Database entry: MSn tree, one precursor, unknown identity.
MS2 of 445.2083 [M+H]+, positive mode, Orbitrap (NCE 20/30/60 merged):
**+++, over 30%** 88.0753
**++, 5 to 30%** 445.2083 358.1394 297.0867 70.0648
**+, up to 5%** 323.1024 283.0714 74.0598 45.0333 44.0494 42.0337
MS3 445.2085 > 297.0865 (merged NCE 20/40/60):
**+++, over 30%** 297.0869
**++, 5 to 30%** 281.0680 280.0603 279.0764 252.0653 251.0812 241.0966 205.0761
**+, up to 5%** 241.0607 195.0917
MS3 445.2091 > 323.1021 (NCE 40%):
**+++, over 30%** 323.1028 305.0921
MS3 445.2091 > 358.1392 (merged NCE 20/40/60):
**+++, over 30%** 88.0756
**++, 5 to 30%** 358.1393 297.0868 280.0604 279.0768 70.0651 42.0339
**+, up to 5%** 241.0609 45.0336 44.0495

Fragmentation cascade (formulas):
C22H29N4O6+ -(C6H16N2O2)-> C16H13N2O4+
C22H29N4O6+ -(C4H14N2O2)-> C18H15N2O4+
C22H29N4O6+ -(C4H9NO)-> C18H20N3O5+
1. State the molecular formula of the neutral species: C22H28N4O6
2. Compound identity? mitoxantrone
3. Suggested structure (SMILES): N(CCNCCO)c1ccc(NCCNCCO)c2c1C(=O)c1c(O)ccc(O)c1C2=O
